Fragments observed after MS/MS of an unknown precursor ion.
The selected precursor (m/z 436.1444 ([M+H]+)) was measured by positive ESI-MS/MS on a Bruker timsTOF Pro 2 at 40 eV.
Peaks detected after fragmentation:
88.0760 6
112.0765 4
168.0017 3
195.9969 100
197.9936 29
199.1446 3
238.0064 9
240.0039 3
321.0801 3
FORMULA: C21H23ClFN3O4
SMILES: Cc1onc(-c2c(F)cccc2Cl)c1C(=O)N1CCC(C(=O)N2CCOCC2)CC1
NAME: 4-{1-[3-(2-chloro-6-fluorophenyl)-5-methyl-1,2-oxazole-4-carbonyl]piperidine-4-carbonyl}morpholine
